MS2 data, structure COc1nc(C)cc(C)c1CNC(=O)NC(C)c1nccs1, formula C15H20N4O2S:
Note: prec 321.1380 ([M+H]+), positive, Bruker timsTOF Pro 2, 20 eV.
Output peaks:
112.022; 24% C5H6NS+
120.081; 6% C8H10N+
129.049; 33% C5H9N2S+
138.092; 7% C8H12NO+
150.092; 100% C9H12NO+
155.028; 8% C6H7N2OS+
167.118; 2% C9H15N2O+
193.098; 18% C10H13N2O2+
